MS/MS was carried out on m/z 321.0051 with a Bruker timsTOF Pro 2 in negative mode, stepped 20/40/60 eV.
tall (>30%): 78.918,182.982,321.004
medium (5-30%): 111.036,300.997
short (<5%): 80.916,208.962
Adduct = [M-H]-
Neutral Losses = FH (hydrogen fluoride) to 300.997
Formula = C14H12BrFN2O
Smiles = Cc1cc(Br)ccc1CC(=O)Nc1ccncc1F
